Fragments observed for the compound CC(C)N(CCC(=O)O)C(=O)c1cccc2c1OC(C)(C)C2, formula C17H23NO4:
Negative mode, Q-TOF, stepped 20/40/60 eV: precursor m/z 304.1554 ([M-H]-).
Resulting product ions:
232.135 999 C14H18NO2-
147.082 781 C10H11O-
304.156 301 C17H22NO4-
89.040 113 C7H5-
91.019 73 C6H3O-
Ion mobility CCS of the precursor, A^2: 178.5
